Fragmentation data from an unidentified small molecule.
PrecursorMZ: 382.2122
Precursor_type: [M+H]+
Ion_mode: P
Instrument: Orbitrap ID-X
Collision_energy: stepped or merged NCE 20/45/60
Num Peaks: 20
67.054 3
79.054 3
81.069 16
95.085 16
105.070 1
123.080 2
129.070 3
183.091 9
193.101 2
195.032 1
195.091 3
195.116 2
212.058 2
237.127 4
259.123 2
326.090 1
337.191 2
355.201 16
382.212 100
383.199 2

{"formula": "C22H27N3O3", "smiles": "COC(=O)CC1CCC(c2ccc(-c3nc(C(N)=O)c(C)nc3C)cc2)CC1"}
